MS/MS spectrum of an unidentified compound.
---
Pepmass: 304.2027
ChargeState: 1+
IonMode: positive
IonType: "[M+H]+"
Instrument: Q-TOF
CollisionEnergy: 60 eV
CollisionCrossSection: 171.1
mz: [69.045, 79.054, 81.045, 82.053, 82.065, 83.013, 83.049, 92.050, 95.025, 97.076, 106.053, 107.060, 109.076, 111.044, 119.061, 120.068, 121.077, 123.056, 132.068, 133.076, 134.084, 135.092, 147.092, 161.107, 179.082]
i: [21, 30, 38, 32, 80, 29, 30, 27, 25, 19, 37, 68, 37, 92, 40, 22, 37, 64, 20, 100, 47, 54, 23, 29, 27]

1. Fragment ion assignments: 135.092 C8H11N2+, 134.084 C8H10N2+, 133.076 C8H9N2+, 123.056 C6H7N2O+, 119.061 C7H7N2+, 111.044 C6H7O2+, 107.060 C6H7N2+, 82.065 C5H8N+
2. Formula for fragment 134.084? C8H10N2+
3. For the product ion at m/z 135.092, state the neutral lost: C9H15NO2
4. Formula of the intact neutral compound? C17H25N3O2
5. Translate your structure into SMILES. c1cn(CC)c(C2OCCCC2C(=O)N2CC=C(C)CC2)n1
